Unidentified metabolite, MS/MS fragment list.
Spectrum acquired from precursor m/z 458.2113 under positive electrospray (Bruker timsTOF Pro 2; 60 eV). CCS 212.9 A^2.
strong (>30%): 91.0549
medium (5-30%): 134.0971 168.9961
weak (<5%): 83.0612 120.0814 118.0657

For [M+H]+ the neutral molecule weighs 458.2113 - 1.0073 = 457.2040.
Accurate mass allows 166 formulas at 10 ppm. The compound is C24H31N3O4S (+1.1 ppm, 11 rings plus double bonds).
Major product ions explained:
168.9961 C7H5O3S+, loss of C17H27N3O
134.0971 C9H12N+, loss of C15H20N2O4S
91.0549 C7H7+, loss of C17H25N3O4S; benzyl/tropylium
Bond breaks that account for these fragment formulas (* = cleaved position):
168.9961 *C(=O)c1cccc(S(*)(=O)=O)c1
91.0549 *Cc1ccccc1
Candidate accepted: CC1CN(C(=O)c2cccc(S(=O)(=O)N3CCN(Cc4ccccc4)CC3)c2)CC(C)O1, C24H31N3O4S.
